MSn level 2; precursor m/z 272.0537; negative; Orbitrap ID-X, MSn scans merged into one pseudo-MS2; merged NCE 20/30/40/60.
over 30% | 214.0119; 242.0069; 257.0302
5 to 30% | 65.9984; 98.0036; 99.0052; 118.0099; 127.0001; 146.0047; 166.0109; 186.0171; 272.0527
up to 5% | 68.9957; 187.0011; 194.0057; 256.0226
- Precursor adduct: [M-H]-
- Predicted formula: C12H10F3NO3
- Best-matching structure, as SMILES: O(C)c1cc2[nH]c(=O)cc(C(F)(F)F)c2cc1OC
